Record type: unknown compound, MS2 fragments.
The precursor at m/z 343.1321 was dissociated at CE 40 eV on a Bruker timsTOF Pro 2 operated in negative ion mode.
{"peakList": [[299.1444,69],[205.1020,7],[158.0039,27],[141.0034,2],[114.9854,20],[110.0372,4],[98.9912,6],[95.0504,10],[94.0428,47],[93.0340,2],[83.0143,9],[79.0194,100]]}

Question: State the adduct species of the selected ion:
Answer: [M-H]-
Question: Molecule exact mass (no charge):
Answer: 344.1406
Question: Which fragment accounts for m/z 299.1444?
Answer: C14H23N2O3S-
Question: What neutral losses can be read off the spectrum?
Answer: CO2 (carbon dioxide) to 299.1444
Question: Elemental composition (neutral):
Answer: C15H24N2O5S
Question: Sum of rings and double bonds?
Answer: 5
Question: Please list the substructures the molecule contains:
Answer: carboxylic acid, tertiary amine, sulfonamide, piperidine, furan
Question: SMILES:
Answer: Cc1oc(C)c(S(=O)(=O)N(C)CC2CCN(C)CC2)c1C(=O)O
Question: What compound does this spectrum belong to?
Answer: 2,5-dimethyl-4-{methyl[(1-methylpiperidin-4-yl)methyl]sulfamoyl}furan-3-carboxylic acid
